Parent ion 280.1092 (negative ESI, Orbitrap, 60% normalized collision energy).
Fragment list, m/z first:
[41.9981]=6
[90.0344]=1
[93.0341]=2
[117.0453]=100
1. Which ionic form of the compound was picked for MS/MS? [M-H]-
2. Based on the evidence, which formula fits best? C16H15N3O2
3. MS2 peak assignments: 117.0453 C7H5N2-, 41.9981 CNO-
4. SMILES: N#Cc1ccc(NC(=O)NCC(O)c2ccccc2)cc1
